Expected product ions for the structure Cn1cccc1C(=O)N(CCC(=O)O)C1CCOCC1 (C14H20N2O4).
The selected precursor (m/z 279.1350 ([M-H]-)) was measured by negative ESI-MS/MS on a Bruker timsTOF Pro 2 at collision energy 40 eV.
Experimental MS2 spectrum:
dominant (30-100%): m/z 80.050 [C5H6N-],207.114 [C11H15N2O2-]
intermediate (5-30%): m/z 207.106
CCS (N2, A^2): 176.9
